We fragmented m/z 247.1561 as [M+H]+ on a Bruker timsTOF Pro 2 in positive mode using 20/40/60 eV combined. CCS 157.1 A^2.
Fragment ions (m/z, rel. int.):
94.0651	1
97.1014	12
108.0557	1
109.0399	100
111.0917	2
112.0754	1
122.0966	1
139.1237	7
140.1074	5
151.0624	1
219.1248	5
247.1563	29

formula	C13H18N4O
smiles	CCC1(c2noc(-c3cc(C)[nH]n3)n2)CCCC1
